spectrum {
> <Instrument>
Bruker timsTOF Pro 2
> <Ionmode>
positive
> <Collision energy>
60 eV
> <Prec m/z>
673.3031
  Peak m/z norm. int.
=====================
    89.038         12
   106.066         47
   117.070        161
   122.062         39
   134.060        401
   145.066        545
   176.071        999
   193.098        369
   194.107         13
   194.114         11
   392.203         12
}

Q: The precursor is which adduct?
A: [2M+H]+
Q: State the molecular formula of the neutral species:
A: C20H20N2O3
Q: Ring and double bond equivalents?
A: 12
Q: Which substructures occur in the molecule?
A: amide; benzene ring; furan
Q: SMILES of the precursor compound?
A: CC(=O)NCc1ccc(C(=O)NCCc2cc3ccccc3o2)cc1
